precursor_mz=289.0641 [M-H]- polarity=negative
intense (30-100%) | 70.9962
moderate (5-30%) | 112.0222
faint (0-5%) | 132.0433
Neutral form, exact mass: 290.0725. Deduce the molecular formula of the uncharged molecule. C14H14N2O3S. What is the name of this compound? 2-[3-(2,4-dimethyl-1,3-thiazole-5-amido)phenyl]acetic acid. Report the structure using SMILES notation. Cc1nc(C)c(C(=O)Nc2cccc(CC(=O)O)c2)s1. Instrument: Bruker timsTOF Pro 2. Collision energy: 60 eV. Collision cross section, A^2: 170.2.
